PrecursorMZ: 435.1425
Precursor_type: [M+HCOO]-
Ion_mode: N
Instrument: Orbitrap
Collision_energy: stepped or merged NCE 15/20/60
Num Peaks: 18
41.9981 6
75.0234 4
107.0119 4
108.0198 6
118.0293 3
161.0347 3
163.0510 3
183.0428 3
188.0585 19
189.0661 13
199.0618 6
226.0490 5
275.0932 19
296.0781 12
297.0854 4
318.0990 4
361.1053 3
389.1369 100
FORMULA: C20H18N6O3
GROUPS: amide, benzene ring, pyridine, pyrazole, pyrimidine
SMILES: CCn1c(=O)[nH]c2cc(C(=O)Nc3cnn(Cc4cccnc4)c3)ccc2c1=O
